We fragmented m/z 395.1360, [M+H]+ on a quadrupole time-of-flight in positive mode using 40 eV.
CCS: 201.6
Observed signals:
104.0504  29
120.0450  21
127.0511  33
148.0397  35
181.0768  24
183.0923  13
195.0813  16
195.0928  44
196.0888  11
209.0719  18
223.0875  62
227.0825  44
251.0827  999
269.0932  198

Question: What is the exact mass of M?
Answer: 394.1277
Question: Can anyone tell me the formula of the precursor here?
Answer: C20H19N4O5+
Question: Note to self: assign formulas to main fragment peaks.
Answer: 269.0932 C15H13N2O3+, 251.0827 C15H11N2O2+, 227.0825 C13H11N2O2+, 223.0875 C14H11N2O+, 195.0928 C13H11N2+
Question: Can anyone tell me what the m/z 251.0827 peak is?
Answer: C15H11N2O2+
Question: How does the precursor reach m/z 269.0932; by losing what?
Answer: C5H6N2O2
Question: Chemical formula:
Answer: C20H18N4O5
Question: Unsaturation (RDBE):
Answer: 14
Question: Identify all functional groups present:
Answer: ester; amide; urea; benzene ring; furan; pyrazole
Question: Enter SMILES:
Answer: Cc1ccc(-c2nn(-c3ccccc3)cc2C(=O)OCC(=O)N2CCNC2=O)o1
